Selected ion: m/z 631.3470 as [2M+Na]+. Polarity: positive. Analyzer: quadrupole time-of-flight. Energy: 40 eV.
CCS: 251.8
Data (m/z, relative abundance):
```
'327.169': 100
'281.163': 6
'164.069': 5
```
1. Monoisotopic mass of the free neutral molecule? 304.1787
2. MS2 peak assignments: 327.169 C17H24N2NaO3+; 281.163 C16H22N2NaO+; 164.069 C7H11NNaO2+
3. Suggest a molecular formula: C17H24N2O3
4. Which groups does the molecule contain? carboxylic acid, amide, tertiary amine, benzene ring, pyrrolidine
5. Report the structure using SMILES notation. CC(C)N(C(=O)CN1CCCC1(C)C(=O)O)c1ccccc1
